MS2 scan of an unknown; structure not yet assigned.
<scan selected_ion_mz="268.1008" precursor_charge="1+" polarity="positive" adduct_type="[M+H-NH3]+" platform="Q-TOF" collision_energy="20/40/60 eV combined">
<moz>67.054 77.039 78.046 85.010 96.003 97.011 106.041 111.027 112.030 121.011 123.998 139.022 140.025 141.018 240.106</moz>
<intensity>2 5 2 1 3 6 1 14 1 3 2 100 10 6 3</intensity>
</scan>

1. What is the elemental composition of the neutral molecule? C13H20N2O3S
2. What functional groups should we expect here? amide, methoxy, thiophene
3. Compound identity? 2-[1-(3-ethylthiophen-2-yl)-N-(2-methoxyethyl)formamido]propanamide
4. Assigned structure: CCc1ccsc1C(=O)N(CCOC)C(C)C(N)=O
